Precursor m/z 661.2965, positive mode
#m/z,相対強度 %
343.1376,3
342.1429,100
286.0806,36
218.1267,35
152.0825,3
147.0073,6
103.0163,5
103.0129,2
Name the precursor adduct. [2M+Na]+
Monoisotopic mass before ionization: 319.1532
What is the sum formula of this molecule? C16H21N3O4
Q: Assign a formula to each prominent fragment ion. 342.1429 C16H21N3NaO4+; 286.0806 C12H13N3NaO4+; 218.1267 C10H17N3NaO+; 147.0073 C8H3O3+; 103.0163 C5H4NaO+
Notes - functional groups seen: carboxylic acid, amide, furan, pyrazole
What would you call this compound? 5-{[1-(1-tert-butyl-5-methyl-1H-pyrazol-3-yl)-N-methylformamido]methyl}furan-2-carboxylic acid
Report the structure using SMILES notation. Cc1cc(C(=O)N(C)Cc2ccc(C(=O)O)o2)nn1C(C)(C)C
Which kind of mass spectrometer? Bruker timsTOF Pro 2
Which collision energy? 60 eV
Collision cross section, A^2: 250.1
